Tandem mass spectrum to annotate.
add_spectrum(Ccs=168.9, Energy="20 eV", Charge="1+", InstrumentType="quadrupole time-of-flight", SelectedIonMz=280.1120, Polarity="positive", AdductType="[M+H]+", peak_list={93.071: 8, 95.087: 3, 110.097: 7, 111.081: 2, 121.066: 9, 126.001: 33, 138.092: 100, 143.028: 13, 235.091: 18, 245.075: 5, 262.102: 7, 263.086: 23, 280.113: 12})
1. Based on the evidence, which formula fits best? C13H17N3O2S
2. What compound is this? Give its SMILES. Cc1cc(C(=O)NC2CCC(=O)NC2C2CC2)ns1
3. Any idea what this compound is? N-(2-cyclopropyl-6-oxopiperidin-3-yl)-5-methyl-1,2-thiazole-3-carboxamide
